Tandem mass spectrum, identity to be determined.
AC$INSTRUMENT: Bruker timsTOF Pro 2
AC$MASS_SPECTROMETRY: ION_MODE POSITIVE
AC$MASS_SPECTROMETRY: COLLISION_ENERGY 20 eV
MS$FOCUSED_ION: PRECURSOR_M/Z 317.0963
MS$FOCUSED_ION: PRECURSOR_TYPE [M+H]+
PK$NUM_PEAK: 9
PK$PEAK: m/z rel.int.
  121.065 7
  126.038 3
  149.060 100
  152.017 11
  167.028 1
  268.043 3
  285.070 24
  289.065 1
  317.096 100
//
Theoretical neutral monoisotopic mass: 316.0882. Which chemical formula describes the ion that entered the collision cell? C16H17N2O3S+. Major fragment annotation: 285.070 C15H13N2O2S+, 152.017 C7H6NOS+, 149.060 C9H9O2+. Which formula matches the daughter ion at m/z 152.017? C7H6NOS+. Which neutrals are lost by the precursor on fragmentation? CH4O (methanol) to 285.070. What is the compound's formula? C16H16N2O3S. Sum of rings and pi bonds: 10. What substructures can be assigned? ester, amide, methoxy, benzene ring, thiazole. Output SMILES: COC(=O)c1ccc(CNC(=O)c2scnc2C2CC2)cc1.
